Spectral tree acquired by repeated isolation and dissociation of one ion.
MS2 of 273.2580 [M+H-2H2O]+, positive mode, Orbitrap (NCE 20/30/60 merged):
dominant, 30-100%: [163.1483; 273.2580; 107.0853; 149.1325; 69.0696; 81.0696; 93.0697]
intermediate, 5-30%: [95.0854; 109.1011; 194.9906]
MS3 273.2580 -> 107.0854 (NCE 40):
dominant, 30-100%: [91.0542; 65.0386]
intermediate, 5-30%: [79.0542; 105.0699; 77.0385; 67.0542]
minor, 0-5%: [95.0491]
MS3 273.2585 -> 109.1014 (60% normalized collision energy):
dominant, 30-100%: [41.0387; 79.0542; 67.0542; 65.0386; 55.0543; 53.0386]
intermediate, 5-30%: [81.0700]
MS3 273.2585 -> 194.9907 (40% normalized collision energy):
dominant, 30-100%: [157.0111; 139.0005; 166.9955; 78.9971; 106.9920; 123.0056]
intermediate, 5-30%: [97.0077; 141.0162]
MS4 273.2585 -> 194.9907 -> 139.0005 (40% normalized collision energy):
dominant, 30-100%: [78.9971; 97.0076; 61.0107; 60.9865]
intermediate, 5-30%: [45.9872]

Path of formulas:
C20H33+ -(C12H22)-> C8H11+
C20H33+ -(C12H20)-> C8H13+
1. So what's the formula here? C20H36O2
2. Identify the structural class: Prenol lipids / Diterpenoids
3. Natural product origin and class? Terpenoids; Diterpenoids
4. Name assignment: Sclareol
5. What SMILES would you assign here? C=CC(C)(O)CCC1C(C)(O)CCC2C(C)(C)CCCC21C
